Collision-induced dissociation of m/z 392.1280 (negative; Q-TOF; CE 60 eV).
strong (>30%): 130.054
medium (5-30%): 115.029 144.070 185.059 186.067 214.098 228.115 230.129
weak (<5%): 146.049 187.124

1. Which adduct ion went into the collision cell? [M-H]-
2. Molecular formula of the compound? C18H23N3O5S
3. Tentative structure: Cc1nc2cc(C(=O)NC(C(=O)O)C(C)C)ccc2n1C1CCS(=O)(=O)C1
4. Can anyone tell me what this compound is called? (2S)-2-{[1-(1,1-dioxo-1lambda6-thiolan-3-yl)-2-methyl-1H-1,3-benzodiazol-5-yl]formamido}-3-methylbutanoic acid
